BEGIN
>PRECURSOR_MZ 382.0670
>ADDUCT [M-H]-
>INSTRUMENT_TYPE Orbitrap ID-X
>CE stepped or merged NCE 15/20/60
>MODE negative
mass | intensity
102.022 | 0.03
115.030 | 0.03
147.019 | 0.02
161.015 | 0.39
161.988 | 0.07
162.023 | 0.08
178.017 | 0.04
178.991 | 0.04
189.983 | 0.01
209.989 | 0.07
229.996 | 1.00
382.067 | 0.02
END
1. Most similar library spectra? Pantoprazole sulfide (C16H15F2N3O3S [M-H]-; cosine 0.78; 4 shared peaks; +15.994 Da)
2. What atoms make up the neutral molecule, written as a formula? C16H15F2N3O4S
3. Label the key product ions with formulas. 161.015 C8H2FN2O-
4. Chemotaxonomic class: Benzimidazoles / Sulfinylbenzimidazoles
5. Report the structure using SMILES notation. [O-][S+](Cc1nccc(OC)c1OC)c1nc2ccc(OC(F)F)cc2[nH]1
6. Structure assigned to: pantoprazole
